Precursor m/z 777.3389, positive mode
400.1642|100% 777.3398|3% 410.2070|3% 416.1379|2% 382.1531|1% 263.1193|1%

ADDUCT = [2M+Na]+
FORMULA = C22H23N3O3
SMILES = COc1ccc(NC(=O)C2CCCN2C(=O)c2cn(C)c3ccccc23)cc1
NAME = N-(4-methoxyphenyl)-1-(1-methyl-1H-indole-3-carbonyl)pyrrolidine-2-carboxamide
INSTRUMENT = Bruker timsTOF Pro 2
COLLISION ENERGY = stepped 20/40/60 eV
CCS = 274.7
